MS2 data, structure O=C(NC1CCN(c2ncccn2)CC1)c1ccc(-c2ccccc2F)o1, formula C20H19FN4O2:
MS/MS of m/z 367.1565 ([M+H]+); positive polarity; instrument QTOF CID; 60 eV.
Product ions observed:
79.0305[0.21]
81.0459[0.07]
96.0567[0.04]
106.0411[0.07]
107.0613[0.04]
108.0567[1.00]
120.0566[0.05]
133.0464[0.89] "C9H6F+"
134.0721[0.79]
160.0878[0.05]
162.1031[0.12] "C9H12N3+"
189.0358[0.15] "C11H6FO2+"
CCS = 190.5
